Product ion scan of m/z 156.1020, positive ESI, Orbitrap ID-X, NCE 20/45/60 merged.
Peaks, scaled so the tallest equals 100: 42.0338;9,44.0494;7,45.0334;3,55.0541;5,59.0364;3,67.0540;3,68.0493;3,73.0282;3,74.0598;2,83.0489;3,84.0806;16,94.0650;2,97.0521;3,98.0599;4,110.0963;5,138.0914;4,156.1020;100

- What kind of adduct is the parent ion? [M+H]+
- Neutral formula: C8H13NO2
- SMILES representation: CN1C2CC(O)CC1C1OC12
- Exam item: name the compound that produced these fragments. Scopine
